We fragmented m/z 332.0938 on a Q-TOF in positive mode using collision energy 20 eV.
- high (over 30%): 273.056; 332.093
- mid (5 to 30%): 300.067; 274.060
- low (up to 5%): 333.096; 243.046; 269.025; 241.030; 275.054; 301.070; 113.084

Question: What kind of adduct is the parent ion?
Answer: [M+H]+
Question: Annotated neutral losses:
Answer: CH4O (methanol) to 300.067
Question: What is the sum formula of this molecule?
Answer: C14H19Cl2N3O2
Question: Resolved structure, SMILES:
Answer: CNC(=O)C1(COC)CCCN1Cc1ncc(Cl)cc1Cl
